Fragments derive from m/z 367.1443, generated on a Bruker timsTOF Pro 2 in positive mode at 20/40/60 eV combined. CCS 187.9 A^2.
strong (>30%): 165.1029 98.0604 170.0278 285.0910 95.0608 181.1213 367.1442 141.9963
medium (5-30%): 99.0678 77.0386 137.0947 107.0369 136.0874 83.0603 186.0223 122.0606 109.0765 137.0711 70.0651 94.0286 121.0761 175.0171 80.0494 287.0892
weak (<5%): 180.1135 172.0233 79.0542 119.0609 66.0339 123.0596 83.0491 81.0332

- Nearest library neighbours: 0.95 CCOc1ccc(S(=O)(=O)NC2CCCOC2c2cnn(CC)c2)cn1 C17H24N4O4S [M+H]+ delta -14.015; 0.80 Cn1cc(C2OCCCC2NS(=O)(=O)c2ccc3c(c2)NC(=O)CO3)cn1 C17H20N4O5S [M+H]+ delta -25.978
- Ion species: [M+H]+
- Which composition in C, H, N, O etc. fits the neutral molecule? C16H22N4O4S
- Main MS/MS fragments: 170.0278 C7H8NO2S+; 165.1029 C9H13N2O+; 98.0604 C5H8NO+
- Equivalents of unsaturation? 8
- Annotation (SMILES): CCOc1ccc(S(=O)(=O)NC2CCCOC2c2cnn(C)c2)cn1
